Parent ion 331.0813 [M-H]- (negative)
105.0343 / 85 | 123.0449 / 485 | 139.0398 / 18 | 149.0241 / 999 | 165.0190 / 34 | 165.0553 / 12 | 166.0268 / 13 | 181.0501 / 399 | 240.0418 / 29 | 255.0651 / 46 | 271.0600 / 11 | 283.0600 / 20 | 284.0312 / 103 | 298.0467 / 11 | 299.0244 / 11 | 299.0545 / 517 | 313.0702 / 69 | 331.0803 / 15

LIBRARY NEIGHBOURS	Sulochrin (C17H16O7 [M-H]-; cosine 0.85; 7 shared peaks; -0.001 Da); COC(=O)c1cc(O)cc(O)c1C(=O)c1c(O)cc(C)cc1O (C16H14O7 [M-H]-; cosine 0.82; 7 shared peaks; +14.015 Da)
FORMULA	C17H16O7
FRAGMENTS	299.0545 C16H11O6-, 284.0312 C15H8O6-, 181.0501 C9H9O4-, 149.0241 C8H5O3-, 123.0449 C7H7O2-
NP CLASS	Polyketides; Aromatic polyketides
SMILES	COC(=O)c1cc(OC)cc(O)c1C(=O)c1c(O)cc(C)cc1O
NAME	Isosulochrin
MAIN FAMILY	Amphisphaeriaceae
INSTRUMENT	Orbitrap ID-X
COLLISION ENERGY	30% (normalized)
